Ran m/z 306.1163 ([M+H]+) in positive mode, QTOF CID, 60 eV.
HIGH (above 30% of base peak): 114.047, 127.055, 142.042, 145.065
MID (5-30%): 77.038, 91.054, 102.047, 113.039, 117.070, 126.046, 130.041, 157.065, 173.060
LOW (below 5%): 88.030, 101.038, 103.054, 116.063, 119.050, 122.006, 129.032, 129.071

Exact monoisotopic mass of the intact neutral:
305.1086
Formula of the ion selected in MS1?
C16H20NO3S+
Which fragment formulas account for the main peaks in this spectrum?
157.065 C11H9O+; 145.065 C10H9O+; 142.042 C10H6O+; 127.055 C10H7+; 117.070 C9H9+; 114.047 C9H6+; 113.039 C9H5+; 77.038 C6H5+
What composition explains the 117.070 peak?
C9H9+
Loss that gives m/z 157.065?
C5H11NO2S
Which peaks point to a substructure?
77.038 = phenyl
Which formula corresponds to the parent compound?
C16H19NO3S
Sum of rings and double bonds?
8
Identify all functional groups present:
methoxy; sulfonamide; benzene ring
Give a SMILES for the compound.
C1CCCC1NS(=O)(=O)c1ccc(OC)c2ccccc12
